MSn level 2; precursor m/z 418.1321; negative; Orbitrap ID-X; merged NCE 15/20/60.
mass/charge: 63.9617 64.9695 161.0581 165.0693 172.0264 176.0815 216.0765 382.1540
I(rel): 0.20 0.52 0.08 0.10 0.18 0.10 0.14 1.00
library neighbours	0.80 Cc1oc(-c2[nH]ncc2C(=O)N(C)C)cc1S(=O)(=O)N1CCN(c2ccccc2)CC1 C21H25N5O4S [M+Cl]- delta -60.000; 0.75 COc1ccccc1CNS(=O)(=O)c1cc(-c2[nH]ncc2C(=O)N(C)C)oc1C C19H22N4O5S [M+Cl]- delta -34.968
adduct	[M+Cl]-
candidate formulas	C16H25N5O4S (-0.1 ppm), C19H22ClN7 (+0.5 ppm), C19H24F3N3S (-4.2 ppm); 43 CHNOPSFCl formulas within 5 ppm
formula	C16H25N5O4S
precursor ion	C16H25ClN5O4S-
smiles	Cc1oc(-c2[nH]ncc2C(=O)N(C)C)cc1S(=O)(=O)NCCCN(C)C
name	5-(4-{[3-(DIMETHYLAMINO)PROPYL]SULFAMOYL}-5-METHYLFURAN-2-YL)-N,N-DIMETHYL-1H-PYRAZOLE-4-CARBOXAMIDE
